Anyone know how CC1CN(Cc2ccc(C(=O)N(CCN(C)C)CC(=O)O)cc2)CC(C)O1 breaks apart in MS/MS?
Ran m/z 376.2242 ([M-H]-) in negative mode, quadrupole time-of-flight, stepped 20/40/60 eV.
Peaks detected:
144.0460 31 C9H6NO-
146.0603 44 C9H8NO-
204.1401 462 C13H18NO-
259.1437 44 C15H19N2O2-
261.1623 144 C15H21N2O2-
287.1755 62 C17H23N2O2-
314.2222 28 C19H28N3O-
330.2193 253 C19H28N3O2-
332.2336 169 C19H30N3O2-
376.2248 999 C20H30N3O4-
Collision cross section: 207.7
